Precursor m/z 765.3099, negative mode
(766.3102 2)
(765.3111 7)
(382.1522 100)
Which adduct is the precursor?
[2M-H]-
Which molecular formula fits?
C19H21N5O4
Instrument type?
Bruker timsTOF Pro 2
Energy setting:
20 eV
CCS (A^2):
259.5
